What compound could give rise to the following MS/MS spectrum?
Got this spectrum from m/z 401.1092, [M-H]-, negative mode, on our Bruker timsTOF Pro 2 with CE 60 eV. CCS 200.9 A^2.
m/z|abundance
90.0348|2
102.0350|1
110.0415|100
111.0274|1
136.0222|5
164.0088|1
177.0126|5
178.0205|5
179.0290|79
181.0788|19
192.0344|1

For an [M-H]- ion, the uncharged species has mass 401.1092 + 1.0073 = 402.1165 Da.
Mass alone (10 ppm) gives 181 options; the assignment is C19H19FN4O3S, error +0.7 ppm, RDBE 12.
The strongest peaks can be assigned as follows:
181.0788 C9H10FN2O-, loss of C10H8N2O2S
179.0290 C8H7N2OS-, loss of C11H11FN2O2
178.0205 C8H6N2OS-, loss of C11H12FN2O2
177.0126 C8H5N2OS-, loss of C11H13FN2O2
110.0415 C6H5FN-, loss of C13H13N3O3S
Structural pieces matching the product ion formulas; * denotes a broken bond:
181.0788 *N(C)CC(=O)Nc1ccc(F)cc1
179.0290 *n1cnc2sc(C)c(C)c2c1=O
178.0205 *n1cnc2sc(C)c(C)c2c1=O
177.0126 *n1cnc2sc(C)c(C)c2c1=O
Answer: C19H19FN4O3S, Cc1sc2ncn(CC(=O)N(C)CC(=O)Nc3ccc(F)cc3)c(=O)c2c1C
